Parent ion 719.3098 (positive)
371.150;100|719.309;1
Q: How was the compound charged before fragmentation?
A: [2M+Na]+
Q: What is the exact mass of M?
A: 348.1598
Q: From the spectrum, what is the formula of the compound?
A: C17H21FN4O3
Q: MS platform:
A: Bruker timsTOF Pro 2
Q: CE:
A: 20 eV
Q: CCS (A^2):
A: 268.6
